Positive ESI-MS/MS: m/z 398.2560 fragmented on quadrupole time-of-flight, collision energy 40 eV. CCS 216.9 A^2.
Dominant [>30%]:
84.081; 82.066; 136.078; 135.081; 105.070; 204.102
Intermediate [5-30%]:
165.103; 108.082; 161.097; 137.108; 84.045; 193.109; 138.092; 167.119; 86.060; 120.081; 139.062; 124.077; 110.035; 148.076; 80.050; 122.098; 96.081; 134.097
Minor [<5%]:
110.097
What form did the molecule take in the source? [M+H]+. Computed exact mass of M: 397.2478. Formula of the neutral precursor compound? C22H31N5O2. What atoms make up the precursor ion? C22H32N5O2+. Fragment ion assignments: 204.102 C12H14NO2+; 193.109 C9H13N4O+; 161.097 C11H13O+; 135.081 C9H11O+; 105.070 C8H9+; 84.081 C5H10N+; 84.045 C4H6NO+; 82.066 C5H8N+. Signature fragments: 84.081 = tetrahydropyridinium (piperidine type). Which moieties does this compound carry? amide, secondary amine, benzene ring, piperidine. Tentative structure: Cc1cccc(C)c1OC1CCN(C(=O)c2nnn(C3CCNCC3)c2C)CC1.
